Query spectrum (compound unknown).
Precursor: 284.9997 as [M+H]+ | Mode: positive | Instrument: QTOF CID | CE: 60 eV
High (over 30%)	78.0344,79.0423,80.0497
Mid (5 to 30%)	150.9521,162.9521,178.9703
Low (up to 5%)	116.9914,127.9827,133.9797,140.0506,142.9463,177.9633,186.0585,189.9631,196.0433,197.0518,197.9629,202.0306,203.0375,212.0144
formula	C12H7Cl2FN2O
groups	amide; benzene ring; pyridine; aryl fluoride; aryl chloride
smiles	O=C(Nc1cc(Cl)c(Cl)cc1F)c1cccnc1
name	N-(4,5-dichloro-2-fluorophenyl)pyridine-3-carboxamide
